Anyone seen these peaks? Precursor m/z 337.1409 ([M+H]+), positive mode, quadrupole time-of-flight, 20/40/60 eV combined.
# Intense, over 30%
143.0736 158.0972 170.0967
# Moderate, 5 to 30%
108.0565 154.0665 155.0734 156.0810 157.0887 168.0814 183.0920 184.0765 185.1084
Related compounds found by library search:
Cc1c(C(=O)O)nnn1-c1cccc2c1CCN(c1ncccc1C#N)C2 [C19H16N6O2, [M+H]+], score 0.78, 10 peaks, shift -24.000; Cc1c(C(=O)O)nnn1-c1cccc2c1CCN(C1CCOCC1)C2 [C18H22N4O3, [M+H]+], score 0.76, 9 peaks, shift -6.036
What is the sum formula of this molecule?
C17H16N6O2
Elucidated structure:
Cc1c(C(=O)O)nnn1-c1cccc2c1CCN(c1cnccn1)C2
